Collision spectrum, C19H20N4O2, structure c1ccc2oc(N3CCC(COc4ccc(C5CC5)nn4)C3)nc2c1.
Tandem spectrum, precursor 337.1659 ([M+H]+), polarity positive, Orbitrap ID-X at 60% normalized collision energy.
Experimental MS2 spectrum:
55.0541	6	C4H7+
67.0541	7	C5H7+
82.0649	3	C5H8N+
120.0441	3	C7H6NO+
133.0520	2	C8H7NO+
135.0551	4	C7H7N2O+
137.0707	8	C7H9N2O+
147.0551	100	C8H7N2O+
159.0551	3	C9H7N2O+
173.0709	33	C10H9N2O+
199.0866	2	C12H11N2O+
201.1022	20	C12H13N2O+
